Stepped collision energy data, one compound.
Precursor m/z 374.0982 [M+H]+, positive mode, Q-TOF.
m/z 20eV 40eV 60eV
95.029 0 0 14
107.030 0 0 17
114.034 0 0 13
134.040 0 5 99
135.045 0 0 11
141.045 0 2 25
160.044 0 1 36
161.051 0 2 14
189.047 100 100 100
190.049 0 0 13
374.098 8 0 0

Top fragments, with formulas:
114.034 C8H4N+, 95.029 C6H4F+
Formula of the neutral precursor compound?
C18H16FN3O3S
Structure, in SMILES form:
c1(C(=O)N(C)c2ccc(S(C)(=O)=O)cc2)ccn(-c2ccccc2F)n1
